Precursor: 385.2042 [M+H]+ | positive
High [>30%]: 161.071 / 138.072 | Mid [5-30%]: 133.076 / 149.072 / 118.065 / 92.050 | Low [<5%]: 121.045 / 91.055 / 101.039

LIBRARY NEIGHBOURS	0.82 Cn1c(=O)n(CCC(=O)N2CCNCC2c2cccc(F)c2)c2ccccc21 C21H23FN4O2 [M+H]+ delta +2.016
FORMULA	C21H25FN4O2
FRAGMENTS	161.071 C9H9N2O+, 138.072 C8H9FN+, 133.076 C8H9N2+
SMILES	CN(C)C(CNC(=O)CCn1c(=O)n(C)c2ccccc21)c1cccc(F)c1
INSTRUMENT	Bruker timsTOF Pro 2
COLLISION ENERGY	60 eV
CCS	187.1
